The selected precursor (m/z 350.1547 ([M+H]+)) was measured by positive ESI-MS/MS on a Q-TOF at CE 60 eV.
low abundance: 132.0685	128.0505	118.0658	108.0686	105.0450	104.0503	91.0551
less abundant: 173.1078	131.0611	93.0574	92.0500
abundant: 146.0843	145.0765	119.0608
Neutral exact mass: 349.1460. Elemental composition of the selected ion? C17H24N3O3S+. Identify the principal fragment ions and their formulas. 146.0843 C9H10N2+, 145.0765 C9H9N2+, 119.0608 C7H7N2+, 93.0574 C6H7N+, 92.0500 C6H6N+. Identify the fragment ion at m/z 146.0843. C9H10N2+. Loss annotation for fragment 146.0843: C8H14NO3S. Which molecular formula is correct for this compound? C17H23N3O3S. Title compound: N-cyclopentyl-2-({8-methylimidazo[1,2-a]pyridin-2-yl}methanesulfonyl)propanamide. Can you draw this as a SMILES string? Cc1cccn2cc(CS(=O)(=O)C(C)C(=O)NC3CCCC3)nc12.
